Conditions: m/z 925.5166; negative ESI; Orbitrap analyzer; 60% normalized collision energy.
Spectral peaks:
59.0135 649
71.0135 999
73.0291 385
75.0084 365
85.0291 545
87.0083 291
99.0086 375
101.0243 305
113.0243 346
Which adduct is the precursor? [M-H]-. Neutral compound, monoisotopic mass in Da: 926.5239. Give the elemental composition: C48H78O17. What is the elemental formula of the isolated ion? C48H77O17-. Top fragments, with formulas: 113.0243 C5H5O3-; 101.0243 C4H5O3-; 99.0086 C4H3O3-; 85.0291 C4H5O2-; 75.0084 C2H3O3-; 73.0291 C3H5O2-; 71.0135 C3H3O2-; 59.0135 C2H3O2-. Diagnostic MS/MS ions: 113.0243 = hexuronic-acid or hexose ring fragment; 59.0135 = acetate or sugar cross-ring ion. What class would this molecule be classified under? Lipids and lipid-like molecules > Prenol lipids > Terpene glycosides. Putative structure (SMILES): CC1OC(OC2C(OC3C(OC4CCC5(C)C(CCC6(C)C5CC=C5C7CC(C)(C)CC(O)C7(C)CCC56C)C4(C)C)OC(C(=O)O)C(O)C3O)OC(CO)C(O)C2O)C(O)C(O)C1O. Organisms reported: Pueraria montana, Abrus precatorius.
